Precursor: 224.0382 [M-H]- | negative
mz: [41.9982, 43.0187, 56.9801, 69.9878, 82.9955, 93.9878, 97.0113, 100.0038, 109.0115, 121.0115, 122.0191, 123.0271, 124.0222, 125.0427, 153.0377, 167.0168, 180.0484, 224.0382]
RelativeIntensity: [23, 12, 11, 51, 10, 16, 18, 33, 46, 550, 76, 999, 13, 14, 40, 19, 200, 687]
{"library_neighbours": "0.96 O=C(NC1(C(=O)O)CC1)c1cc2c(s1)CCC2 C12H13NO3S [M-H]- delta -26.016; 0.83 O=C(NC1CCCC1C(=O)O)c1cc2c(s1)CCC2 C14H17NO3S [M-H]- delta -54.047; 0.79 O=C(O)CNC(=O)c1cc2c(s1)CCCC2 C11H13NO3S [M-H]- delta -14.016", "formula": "C10H11NO3S", "precursor_ion": "C10H10NO3S-", "smiles": "O=C(O)CNC(=O)c1cc2c(s1)CCC2", "instrument": "Orbitrap ID-X", "collision_energy": "merged NCE 20/30/60"}
